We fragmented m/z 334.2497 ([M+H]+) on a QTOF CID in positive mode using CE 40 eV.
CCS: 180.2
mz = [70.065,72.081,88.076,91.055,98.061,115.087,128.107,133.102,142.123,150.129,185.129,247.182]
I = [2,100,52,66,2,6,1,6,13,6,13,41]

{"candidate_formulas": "C16H32FN3O3 (-1.0 ppm), C19H31N3O2 (+2.4 ppm), C17H36NO3P (-2.6 ppm), C14H32ClN7 (+5.0 ppm), C24H31N (-9.7 ppm); 11 CHNOPSFCl formulas within 10 ppm", "formula": "C19H31N3O2", "fragments": "247.182 C15H23N2O+; 185.129 C9H17N2O2+; 142.123 C8H16NO+; 133.102 C10H13+; 115.087 C5H11N2O+; 91.055 C7H7+; 88.076 C4H10NO+; 72.081 C4H10N+", "smiles": "CC(CCc1ccccc1)NC(=O)NCC(C)(C)N1CCOCC1", "name": "1-[2-methyl-2-(morpholin-4-yl)propyl]-3-(4-phenylbutan-2-yl)urea"}
